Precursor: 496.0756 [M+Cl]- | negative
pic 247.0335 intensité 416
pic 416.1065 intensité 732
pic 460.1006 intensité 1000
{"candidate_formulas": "C12H28ClF3N5O2PS2 (-0.1 ppm), C21H20FN3O6S (+1.1 ppm), C16H22Cl2FN9S (-3.9 ppm); 161 CHNOPSFCl formulas within 5 ppm", "formula": "C21H20FN3O6S", "fragments": "460.1006 C21H19FN3O6S-, 416.1065 C20H19FN3O4S-", "groups": "carboxylic acid; tertiary amine; aniline nitrogen; thioether; benzene ring; pyridine; piperazine", "name": "Prulifloxacin", "smiles": "Cc1oc(=O)oc1CN1CCN(c2cc3c(cc2F)c(=O)c(C(=O)O)c2n3C(C)S2)CC1", "instrument": "Orbitrap ID-X", "collision_energy": "merged NCE 20/30/60"}
